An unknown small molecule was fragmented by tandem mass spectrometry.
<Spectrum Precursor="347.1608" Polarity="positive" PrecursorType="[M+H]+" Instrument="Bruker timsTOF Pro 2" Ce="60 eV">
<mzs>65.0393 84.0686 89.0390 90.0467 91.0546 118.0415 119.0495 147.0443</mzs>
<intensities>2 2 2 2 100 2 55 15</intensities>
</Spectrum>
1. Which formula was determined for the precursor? C18H23N2O5+
2. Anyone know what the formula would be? C18H22N2O5
3. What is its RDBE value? 9
4. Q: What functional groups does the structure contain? carboxylic acid, amide, tertiary amine, benzene ring, piperazine
5. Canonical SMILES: O=C(c1ccc2c(c1)COC2)N1CCN(C2(C(=O)O)CCOC2)CC1
